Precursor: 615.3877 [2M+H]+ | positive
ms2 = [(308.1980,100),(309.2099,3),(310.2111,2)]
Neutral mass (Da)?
307.1896
Based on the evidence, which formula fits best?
C16H25N3O3
MS2 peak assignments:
308.1980 C16H26N3O3+
Which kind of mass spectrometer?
Bruker timsTOF Pro 2
Which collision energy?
20 eV
CCS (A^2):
254.2
